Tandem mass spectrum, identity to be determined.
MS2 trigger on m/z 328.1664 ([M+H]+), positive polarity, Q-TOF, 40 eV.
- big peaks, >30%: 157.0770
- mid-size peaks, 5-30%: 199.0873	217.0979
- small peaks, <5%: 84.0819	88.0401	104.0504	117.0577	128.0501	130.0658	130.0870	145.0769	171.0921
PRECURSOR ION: C18H22N3O3+
FORMULA: C18H21N3O3
RDBE: 10
GROUPS: carboxylic acid; amide; benzene ring; pyrazole
SMILES: C1CCC1N(CC(=O)O)C(=O)CCc1cnn(-c2ccccc2)c1
